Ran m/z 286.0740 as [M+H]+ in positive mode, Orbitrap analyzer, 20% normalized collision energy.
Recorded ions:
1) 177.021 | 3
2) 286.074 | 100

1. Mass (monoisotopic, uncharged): 285.0669
2. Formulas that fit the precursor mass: C10H17F2NO2S2 (-0.5 ppm), C15H12ClN3O (-0.6 ppm), C7H14Cl2FN7 (-1.6 ppm), C11H13FN3O3P (-4.0 ppm), C10H12ClF4N3 (+4.0 ppm); 15 CHNOPSFCl formulas within 5 ppm
3. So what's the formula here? C15H12ClN3O
4. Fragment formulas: 177.021 C9H6ClN2+
5. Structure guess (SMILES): Cc1ccc(-n2c(C)nc3cc(Cl)ccc3c2=O)nc1
